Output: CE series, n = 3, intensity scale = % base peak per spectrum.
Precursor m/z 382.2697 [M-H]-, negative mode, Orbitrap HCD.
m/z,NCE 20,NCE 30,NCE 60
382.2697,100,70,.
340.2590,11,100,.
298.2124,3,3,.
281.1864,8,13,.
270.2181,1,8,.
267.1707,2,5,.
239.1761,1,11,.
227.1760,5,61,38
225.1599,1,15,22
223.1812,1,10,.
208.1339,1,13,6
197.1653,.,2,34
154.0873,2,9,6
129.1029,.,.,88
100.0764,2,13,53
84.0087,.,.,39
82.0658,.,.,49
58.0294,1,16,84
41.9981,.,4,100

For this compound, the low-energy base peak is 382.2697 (C20H36N3O4-) and the high-energy base peak is 41.9981 (CNO-).
Can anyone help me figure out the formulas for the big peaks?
340.2590 C18H34N3O3-; 281.1864 C15H25N2O3-; 239.1761 C13H23N2O2-; 227.1760 C12H23N2O2-; 225.1599 C12H21N2O2-; 223.1812 C13H23N2O-; 208.1339 C12H18NO2-; 197.1653 C11H21N2O-
Chemical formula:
C20H37N3O4
SMILES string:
CCCCC(C=O)NC(=O)C(CC(C)C)NC(=O)C(CC(C)C)NC(C)=O
Putative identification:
Calpain inhibitor I
